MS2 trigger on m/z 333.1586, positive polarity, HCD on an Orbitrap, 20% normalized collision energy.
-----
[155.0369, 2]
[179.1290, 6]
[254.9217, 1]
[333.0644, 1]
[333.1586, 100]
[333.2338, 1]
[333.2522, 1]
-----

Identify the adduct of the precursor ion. [M+H]+
So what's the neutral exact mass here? 332.1516
What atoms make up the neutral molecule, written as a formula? C16H21ClN6
Fragmentation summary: 179.1290 C9H15N4+
Which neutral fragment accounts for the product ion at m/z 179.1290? C7H7ClN2
Rings/DBs: 9
Detected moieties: pyridine; piperazine; pyrimidine; aryl chloride
Any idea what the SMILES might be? Cc1cc(N(C)C)nc(N2CCN(c3ccc(Cl)cn3)CC2)n1
